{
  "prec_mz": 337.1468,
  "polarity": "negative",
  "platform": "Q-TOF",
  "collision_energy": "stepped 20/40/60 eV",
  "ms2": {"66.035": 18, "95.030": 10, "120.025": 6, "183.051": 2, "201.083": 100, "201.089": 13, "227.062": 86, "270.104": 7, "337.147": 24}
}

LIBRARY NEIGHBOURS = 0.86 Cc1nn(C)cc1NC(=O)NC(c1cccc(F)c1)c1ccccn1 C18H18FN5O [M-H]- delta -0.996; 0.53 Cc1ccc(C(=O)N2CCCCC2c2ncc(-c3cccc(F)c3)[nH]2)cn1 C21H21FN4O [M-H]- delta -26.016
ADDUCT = [M-H]-
CANDIDATE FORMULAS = C11H20F6N4O (-0.2 ppm), C19H19FN4O (-0.6 ppm), C21H23ClN2 (-2.7 ppm), C8H22ClF3N8O (-4.9 ppm); 48 CHNOPSFCl formulas within 10 ppm
FORMULA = C19H19FN4O
SMILES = O=C(NCCn1cccc1)NC(c1ccc(F)cc1)c1ccccn1
